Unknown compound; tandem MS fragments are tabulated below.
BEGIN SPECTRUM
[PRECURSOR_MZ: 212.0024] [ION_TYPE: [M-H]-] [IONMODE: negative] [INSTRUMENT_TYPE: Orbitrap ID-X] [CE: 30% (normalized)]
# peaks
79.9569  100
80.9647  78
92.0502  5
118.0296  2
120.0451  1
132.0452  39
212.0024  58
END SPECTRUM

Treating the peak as [M-H]- leaves a neutral of 212.0024 + 1.0073 = 213.0097 Da.
Accurate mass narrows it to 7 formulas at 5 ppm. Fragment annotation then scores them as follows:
C8H7NO4S +0.5 ppm, 100%
C6H9F2NOS2 +1.5 ppm, 2%
C7H5FN3O2P -3.1 ppm, 1%
C5H8FNO5S -4.9 ppm, 79%
Fragment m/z 132.0452 (C8H6NO-) is derivable from C8H7NO4S only; C5H8FNO5S lacks the atoms for it.
Formula C8H7NO4S matches the most product ion signal (+0.5 ppm, 6 rings plus double bonds).
Top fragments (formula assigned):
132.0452 C8H6NO-, loss of sulfur trioxide (O3S)
80.9647 HO3S-, loss of C8H5NO
79.9569 O3S-, loss of C8H6NO; SO3 radical anion
Assign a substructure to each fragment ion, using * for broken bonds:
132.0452 *Oc1c[nH]c2ccccc12
80.9647 *S(=O)(=O)O
79.9569 *S(=O)(=O)O
Anyone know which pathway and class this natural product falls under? Alkaloids > Tryptophan alkaloids > Simple indole alkaloids
Answer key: Indoxyl sulfate (C8H7NO4S); SMILES O=S(=O)(O)Oc1c[nH]c2ccccc12
